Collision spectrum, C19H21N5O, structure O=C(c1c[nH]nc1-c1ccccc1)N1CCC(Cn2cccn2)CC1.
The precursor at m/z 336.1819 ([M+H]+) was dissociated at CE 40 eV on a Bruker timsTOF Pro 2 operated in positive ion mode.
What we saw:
Abundant: 98.097, 171.056
Less abundant: 144.045
Low abundance: 116.050, 166.134
